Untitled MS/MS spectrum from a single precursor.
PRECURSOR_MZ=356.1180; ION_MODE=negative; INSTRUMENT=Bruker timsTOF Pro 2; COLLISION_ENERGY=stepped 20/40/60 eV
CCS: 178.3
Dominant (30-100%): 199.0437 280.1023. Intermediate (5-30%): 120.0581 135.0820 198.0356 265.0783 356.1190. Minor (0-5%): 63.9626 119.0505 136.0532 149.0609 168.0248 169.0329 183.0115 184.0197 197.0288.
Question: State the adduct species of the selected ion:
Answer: [M-H]-
Question: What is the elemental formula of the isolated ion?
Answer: C16H22NO6S-
Question: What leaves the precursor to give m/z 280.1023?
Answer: C2H4O3
Question: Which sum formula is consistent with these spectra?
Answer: C16H23NO6S
Question: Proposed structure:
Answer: COCC1(C(=O)O)CCCN1S(=O)(=O)c1ccc(OC)c(C)c1C
